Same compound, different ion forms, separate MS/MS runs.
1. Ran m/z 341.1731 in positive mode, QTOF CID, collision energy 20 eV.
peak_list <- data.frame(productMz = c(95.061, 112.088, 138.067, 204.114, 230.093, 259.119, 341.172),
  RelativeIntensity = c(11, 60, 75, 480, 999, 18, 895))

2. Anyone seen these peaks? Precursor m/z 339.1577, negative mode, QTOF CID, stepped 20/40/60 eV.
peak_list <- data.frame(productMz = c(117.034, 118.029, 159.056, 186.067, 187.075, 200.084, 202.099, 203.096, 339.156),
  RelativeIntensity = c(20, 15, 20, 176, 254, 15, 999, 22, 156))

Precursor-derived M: 340.1658 from 341.1731 as [M+H]+; 340.1650 from 339.1577 as [M-H]-.
Question: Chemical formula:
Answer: C17H20N6O2
Question: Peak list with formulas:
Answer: from the [M-H]- precursor, 202.099 C11H12N3O-, 186.067 C10H8N3O-
Question: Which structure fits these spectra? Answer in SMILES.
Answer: COc1cccc(-c2cc(NC(=O)NCc3ccnn3C)n(C)n2)c1
